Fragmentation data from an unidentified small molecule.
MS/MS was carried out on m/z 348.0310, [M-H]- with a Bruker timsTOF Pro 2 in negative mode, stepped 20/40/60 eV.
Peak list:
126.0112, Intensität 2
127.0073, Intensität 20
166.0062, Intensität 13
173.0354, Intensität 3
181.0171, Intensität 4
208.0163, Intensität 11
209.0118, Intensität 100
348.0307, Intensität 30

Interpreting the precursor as [M-H]- gives M = 348.0310 + 1.0073, i.e. 349.0383 Da.
115 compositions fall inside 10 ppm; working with C16H13Cl2N3O2 (-0.6 ppm; RDBE 11).
Major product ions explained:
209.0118 C9H6ClN2O2-, loss of C7H6ClN
208.0163 C10H7ClNO2-, loss of C6H5ClN2
181.0171 C8H6ClN2O-, loss of C8H6ClNO
173.0354 C9H5N2O2-, loss of C7H7Cl2N
166.0062 C8H5ClNO-, loss of C8H7ClN2O
127.0073 C5H4ClN2-, loss of C11H8ClNO2
Bond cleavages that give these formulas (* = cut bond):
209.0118 *C(=O)CC(*)C(=O)Nc1ccc(Cl)cn1
127.0073 *Nc1ccc(Cl)cn1
The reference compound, O=C(Nc1ccc(Cl)cn1)C1CC(=O)N(c2ccccc2Cl)C1, has the formula C16H13Cl2N3O2.
